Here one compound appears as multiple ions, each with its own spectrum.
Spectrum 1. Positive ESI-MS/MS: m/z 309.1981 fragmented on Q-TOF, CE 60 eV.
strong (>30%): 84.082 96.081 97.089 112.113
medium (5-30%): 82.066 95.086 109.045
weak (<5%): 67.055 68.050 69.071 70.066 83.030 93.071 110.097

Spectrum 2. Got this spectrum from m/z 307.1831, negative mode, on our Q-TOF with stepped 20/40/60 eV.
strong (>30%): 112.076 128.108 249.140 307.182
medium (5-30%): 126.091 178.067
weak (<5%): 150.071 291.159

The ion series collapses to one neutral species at 308.1908 from 309.1981 as [M+H]+; 308.1904 from 307.1831 as [M-H]-.
{"formula": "C17H25FN2O2", "fragments": "from the [M+H]+ precursor, 112.113 C7H14N+, 109.045 C7H6F+, 97.089 C6H11N+, 96.081 C6H10N+, 84.082 C5H10N+", "smiles": "CC(C)(O)C1CCCN1C(=O)NCCCc1cccc(F)c1", "name": "N-[3-(3-fluorophenyl)propyl]-2-(2-hydroxypropan-2-yl)pyrrolidine-1-carboxamide"}
